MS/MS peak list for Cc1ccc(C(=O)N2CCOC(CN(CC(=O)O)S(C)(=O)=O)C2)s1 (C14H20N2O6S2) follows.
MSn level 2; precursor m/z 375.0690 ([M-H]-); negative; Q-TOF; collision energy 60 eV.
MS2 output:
(63.9640,76) (78.9872,100) (86.0244,3)
(93.9968,6) (97.0123,50) (108.0138,10)
CCS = 182.6
